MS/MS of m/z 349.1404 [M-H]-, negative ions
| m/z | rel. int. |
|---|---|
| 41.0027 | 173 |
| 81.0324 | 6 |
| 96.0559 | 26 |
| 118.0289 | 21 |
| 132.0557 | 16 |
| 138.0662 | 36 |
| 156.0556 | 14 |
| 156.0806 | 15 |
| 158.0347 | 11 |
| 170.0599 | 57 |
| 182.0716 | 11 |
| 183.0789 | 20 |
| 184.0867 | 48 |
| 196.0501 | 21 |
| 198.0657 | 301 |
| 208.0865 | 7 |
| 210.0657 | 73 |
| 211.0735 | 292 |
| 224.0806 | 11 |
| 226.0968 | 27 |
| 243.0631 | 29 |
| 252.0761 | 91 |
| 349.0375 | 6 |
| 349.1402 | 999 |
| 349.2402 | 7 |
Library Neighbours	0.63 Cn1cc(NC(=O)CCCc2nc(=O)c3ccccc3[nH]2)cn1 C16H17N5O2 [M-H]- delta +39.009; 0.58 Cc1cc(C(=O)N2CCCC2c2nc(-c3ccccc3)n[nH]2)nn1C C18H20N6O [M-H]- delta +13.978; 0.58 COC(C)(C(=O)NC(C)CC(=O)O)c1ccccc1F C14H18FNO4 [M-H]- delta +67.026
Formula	C18H18N6O2
Smiles	Cc1nc2c3ccccc3[nH]n2c(=O)c1CCC(=O)Nc1cnn(C)c1
Name	EiM08-38283
Instrument	Orbitrap ID-X
Collision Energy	merged NCE 20/45/60
